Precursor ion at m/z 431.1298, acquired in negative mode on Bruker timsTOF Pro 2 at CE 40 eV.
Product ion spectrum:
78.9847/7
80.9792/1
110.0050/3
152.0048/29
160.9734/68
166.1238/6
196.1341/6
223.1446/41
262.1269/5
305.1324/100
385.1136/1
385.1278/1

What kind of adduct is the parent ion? [M+HCOO]-. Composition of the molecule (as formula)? C17H26N2O4S2. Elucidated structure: c1cc(S(C)(=O)=O)sc1CNC(=O)NC1CCC2(CCOCC2)CC1.
